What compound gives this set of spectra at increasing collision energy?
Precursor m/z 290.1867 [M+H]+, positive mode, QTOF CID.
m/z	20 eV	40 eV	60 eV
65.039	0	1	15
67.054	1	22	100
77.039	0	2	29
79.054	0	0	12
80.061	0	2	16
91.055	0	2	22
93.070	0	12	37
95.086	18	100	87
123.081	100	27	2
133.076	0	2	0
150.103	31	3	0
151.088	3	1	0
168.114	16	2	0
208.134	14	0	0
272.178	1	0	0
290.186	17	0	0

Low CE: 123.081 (C8H11O+) most intense. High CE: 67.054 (C5H7+) most intense.
{"fragments": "208.134 C12H18NO2+, 168.114 C8H14N3O+, 150.103 C8H12N3+, 123.081 C8H11O+, 95.086 C7H11+, 93.070 C7H9+, 91.055 C7H7+, 80.061 C6H8+", "formula": "C16H23N3O2", "smiles": "C1(C(=O)NC2CCOC2c2cnn(C)c2)=CCCCCC1"}
